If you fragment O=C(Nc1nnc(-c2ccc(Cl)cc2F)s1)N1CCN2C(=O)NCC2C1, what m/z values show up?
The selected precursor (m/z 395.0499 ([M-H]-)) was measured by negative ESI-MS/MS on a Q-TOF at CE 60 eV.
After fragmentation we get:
208.0840;100%
140.0827;42% "C6H10N3O-"
83.0247;15% "C3H3N2O-"
140.0867;6%
165.0786;3% "C7H9N4O-"
165.0756;2%
138.0652;2%
Ion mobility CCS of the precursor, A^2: 195.4
